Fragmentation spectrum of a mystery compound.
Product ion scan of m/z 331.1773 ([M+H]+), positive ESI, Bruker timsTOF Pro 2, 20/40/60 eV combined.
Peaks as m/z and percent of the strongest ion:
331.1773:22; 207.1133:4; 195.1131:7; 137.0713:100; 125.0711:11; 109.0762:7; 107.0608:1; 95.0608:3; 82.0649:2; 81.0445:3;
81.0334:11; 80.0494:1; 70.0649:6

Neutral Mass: 330.1692
Precursor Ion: C17H23N4O3+
Fragments: 207.1133 C11H15N2O2+, 195.1131 C10H15N2O2+, 137.0713 C7H9N2O+, 125.0711 C6H9N2O+, 109.0762 C6H9N2+, 81.0445 C4H5N2+, 81.0334 C5H5O+, 70.0649 C4H8N+
Diagnostic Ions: 70.0649 = pyrrolinium (proline/pyrrolidine immonium)
Formula: C17H22N4O3
Rdbe: 9
Groups: amide, tertiary amine, pyrrolidine, furan, imidazole
Smiles: O=C(NCc1ccco1)C1CCCN1Cc1cnc2n1CCOC2
